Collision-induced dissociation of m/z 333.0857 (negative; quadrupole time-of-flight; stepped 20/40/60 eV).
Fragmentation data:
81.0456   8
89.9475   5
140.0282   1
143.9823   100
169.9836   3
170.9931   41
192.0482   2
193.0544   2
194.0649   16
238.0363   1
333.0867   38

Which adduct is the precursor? [M-H]-. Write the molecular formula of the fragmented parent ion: C15H17N4OS2-. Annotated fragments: 194.0649 C10H12NOS-, 143.9823 C4H4N2S2-. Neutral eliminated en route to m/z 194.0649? C5H5N3S. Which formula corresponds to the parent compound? C15H18N4OS2. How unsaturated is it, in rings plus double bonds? 9. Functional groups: amide; aniline nitrogen; thioether; benzene ring. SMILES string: CC(NC(=O)CSc1nnc(NC2CC2)s1)c1ccccc1.
